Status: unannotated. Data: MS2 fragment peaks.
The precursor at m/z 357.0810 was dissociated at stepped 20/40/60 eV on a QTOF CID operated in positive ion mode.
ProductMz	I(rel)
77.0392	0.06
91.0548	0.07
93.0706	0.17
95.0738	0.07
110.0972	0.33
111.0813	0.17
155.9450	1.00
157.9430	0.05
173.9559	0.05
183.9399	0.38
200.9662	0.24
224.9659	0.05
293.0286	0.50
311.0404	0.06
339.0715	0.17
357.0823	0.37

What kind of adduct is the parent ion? [M+H]+
Predicted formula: C15H21BrN2O3
Suggested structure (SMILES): CCOC1CC(CO)(NC(=O)c2ccc(Br)cn2)C1(C)C
